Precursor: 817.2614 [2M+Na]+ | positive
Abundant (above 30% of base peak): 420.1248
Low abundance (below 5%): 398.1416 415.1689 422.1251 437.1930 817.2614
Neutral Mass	397.1348
Formula	C22H23NO4S
Precursor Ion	C44H46N2NaO8S2+
Instrument	Bruker timsTOF Pro 2
Collision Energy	20 eV
Ccs	269.1
